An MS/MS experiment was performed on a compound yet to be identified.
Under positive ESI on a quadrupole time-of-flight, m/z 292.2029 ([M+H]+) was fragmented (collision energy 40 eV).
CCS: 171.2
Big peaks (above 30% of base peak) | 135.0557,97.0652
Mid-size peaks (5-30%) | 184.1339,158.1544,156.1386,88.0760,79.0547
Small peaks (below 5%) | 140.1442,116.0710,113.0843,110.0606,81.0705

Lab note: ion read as [M+H]+, so M = 292.2029 - 1.0073 = 291.1956 Da.
Only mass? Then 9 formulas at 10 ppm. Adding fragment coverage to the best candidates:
C16H25N3O2 +3.3 ppm, 100%
C11H26ClN7 +6.2 ppm, 52%
C9H22FN9O +8.5 ppm, 49%
C11H26ClN7 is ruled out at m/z 184.1339, a fragment that C16H25N3O2 explains as C10H18NO2+.
We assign C16H25N3O2, which fits the MS/MS peaks best (+3.3 ppm; RDBE = 6).
The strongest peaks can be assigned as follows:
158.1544 C9H20NO+, loss of C7H6N2O
156.1386 C9H18NO+, loss of C7H8N2O
135.0557 C7H7N2O+, loss of C9H19NO
97.0652 C6H9O+, loss of C10H17N3O
88.0760 C4H10NO+, loss of C12H16N2O
Here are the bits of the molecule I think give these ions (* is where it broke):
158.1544 *N(CCC)CC1CCCCO1
156.1386 *N(CCC)CC1CCCCO1
135.0557 *C(=O)Nc1ccncc1C
97.0652 *CC1CCCCO1
Name: 1-(3-methylpyridin-4-yl)-3-[(oxan-2-yl)methyl]-3-propylurea; Formula: C16H25N3O2; SMILES: CCCN(CC1CCCCO1)C(=O)Nc1ccncc1C
